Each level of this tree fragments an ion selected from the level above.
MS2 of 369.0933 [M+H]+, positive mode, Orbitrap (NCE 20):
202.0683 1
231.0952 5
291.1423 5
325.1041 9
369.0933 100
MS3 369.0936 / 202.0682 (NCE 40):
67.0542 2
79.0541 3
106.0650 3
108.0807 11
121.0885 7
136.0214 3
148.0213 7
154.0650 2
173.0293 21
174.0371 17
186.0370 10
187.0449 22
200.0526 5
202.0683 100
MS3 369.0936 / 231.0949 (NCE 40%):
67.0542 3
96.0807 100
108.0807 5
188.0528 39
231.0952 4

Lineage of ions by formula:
C16H21N2O4S2+, minus C4H9NO4S gives C12H12NS+
C16H21N2O4S2+, minus C3H6O4S gives C13H15N2S+
FORMULA: C16H20N2O4S2
SMILES: O=C(O)CS(=O)(=O)CCN1CCC(c2nc3ccccc3s2)CC1
